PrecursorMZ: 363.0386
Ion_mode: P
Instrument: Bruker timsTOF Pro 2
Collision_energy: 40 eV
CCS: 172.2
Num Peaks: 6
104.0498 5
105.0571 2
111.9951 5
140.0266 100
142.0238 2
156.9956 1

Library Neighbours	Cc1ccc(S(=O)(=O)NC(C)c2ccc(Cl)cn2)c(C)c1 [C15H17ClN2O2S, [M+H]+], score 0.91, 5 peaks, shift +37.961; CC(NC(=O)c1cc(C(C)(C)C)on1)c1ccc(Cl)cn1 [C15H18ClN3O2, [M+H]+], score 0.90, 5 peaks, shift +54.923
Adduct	[M+H]+
Candidate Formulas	C9H10F4N4O5S (+1.4 ppm), C14H13ClF2N2O3S (+2.7 ppm), C20H8F2N2OS (-3.4 ppm); 168 CHNOPSFCl formulas within 10 ppm
Formula	C14H13ClF2N2O3S
Fragments	140.0266 C7H7ClN+, 111.9951 C5H3ClN+, 104.0498 C7H6N+
Name	N-[(1S)-1-(5-chloropyridin-2-yl)ethyl]-2-(difluoromethoxy)benzene-1-sulfonamide
Smiles	CC(NS(=O)(=O)c1ccccc1OC(F)F)c1ccc(Cl)cn1
